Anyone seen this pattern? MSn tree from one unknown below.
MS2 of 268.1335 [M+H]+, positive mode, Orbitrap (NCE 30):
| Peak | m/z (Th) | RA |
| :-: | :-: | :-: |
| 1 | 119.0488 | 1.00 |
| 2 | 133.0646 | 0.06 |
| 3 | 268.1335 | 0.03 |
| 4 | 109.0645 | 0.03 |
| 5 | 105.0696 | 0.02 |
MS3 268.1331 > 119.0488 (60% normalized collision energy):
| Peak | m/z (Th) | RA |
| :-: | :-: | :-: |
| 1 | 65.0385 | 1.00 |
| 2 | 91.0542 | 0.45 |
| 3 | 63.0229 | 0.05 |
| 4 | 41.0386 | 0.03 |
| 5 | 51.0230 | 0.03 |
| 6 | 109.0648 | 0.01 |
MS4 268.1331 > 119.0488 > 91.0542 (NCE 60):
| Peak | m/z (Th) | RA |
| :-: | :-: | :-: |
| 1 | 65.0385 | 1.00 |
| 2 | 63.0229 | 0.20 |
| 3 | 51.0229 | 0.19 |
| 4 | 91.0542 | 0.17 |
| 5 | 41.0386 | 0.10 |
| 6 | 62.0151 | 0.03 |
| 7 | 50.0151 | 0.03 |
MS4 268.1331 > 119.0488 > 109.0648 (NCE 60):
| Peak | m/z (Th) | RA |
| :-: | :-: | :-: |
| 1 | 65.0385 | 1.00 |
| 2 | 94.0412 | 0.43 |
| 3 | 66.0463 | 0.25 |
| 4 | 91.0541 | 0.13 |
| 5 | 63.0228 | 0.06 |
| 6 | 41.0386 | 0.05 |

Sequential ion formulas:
C17H18NO2+ -(C9H11NO)-> C8H7O+ -(CO)-> C7H7+
Question: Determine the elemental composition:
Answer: C17H17NO2
Question: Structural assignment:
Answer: Cc1cccc(C(=O)NC2COc3ccccc3C2)c1
